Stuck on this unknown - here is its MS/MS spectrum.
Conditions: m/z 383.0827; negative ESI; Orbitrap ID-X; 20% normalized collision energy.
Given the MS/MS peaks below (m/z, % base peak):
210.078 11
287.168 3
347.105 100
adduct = [M+Cl]-
neutral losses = ClH (hydrogen chloride) to 347.105
formula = C18H13FN6O
groups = amide; benzene ring; pyridine; pyrimidine; aryl fluoride
smiles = Cc1c(C(=O)Nc2ccc(F)cc2)cnc2nc(-c3cccnc3)nn12
